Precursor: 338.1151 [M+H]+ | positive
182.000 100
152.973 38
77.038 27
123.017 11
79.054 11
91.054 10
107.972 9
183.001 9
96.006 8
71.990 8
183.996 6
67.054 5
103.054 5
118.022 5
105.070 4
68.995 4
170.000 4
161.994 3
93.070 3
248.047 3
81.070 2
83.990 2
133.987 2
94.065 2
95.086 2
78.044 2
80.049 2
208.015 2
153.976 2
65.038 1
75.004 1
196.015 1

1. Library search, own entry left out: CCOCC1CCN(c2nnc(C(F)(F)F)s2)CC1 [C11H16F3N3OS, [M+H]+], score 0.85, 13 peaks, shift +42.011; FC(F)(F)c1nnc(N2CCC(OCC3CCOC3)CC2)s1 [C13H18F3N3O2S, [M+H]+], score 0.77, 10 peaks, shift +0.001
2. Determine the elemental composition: C13H18F3N3O2S
3. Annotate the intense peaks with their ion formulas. 182.000 C4H3F3N3S+; 152.973 C3F3N2S+; 91.054 C7H7+; 79.054 C6H7+; 77.038 C6H5+
4. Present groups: alcohol, piperidine, trifluoromethyl
5. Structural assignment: CCOC1CC(O)C12CCN(c1nnc(C(F)(F)F)s1)CC2
6. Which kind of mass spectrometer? Bruker timsTOF Pro 2
7. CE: 60 eV
8. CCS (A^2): 172.2
